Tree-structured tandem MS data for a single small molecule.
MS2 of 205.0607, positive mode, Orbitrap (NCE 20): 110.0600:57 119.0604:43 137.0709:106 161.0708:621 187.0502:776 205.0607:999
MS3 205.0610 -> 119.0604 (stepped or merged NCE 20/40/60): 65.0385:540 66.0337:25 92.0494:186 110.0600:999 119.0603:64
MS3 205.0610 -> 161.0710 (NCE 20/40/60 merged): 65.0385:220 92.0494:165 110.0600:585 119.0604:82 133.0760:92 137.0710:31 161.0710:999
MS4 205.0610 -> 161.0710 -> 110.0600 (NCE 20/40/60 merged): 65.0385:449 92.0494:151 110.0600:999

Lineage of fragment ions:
C10H9N2O3+ -(C3H2O3)-> C7H7N2+
C10H9N2O3+ -(CO2)-> C9H9N2O+ -(C3HN)-> C6H8NO+
1. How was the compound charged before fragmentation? [M+H]+
2. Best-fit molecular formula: C10H8N2O3
3. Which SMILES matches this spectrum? Cc1ccn2c(=O)c(C(=O)O)cnc2c1
4. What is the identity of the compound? 8-methyl-4-oxo-4H-pyrido[1,2-a]pyrimidine-3-carboxylic acid
